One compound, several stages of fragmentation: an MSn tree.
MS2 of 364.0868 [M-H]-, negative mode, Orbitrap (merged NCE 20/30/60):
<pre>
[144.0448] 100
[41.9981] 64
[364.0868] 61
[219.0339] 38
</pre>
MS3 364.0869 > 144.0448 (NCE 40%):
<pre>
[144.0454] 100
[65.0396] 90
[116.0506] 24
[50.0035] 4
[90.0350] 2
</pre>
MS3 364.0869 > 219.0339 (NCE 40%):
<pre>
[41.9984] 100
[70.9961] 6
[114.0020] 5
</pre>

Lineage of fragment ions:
C18H14N5O2S- -(C9H8N4OS)-> C9H6NO-
C18H14N5O2S- -(C9H7NO)-> C9H7N4OS-
{"formula": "C18H15N5O2S", "smiles": "O=C(Cc1csc(-c2ncccn2)n1)NCc1ccc2c(c1)CC(=O)N2"}
